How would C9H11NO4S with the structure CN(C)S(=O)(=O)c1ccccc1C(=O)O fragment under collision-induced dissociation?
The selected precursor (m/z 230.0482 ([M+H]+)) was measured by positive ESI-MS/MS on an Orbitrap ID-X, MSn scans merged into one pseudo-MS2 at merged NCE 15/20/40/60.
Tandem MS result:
(65.038 29)
(77.038 38)
(95.049 32)
(105.033 46)
(121.028 30)
(168.995 22)
(184.990 21)
(212.038 100)
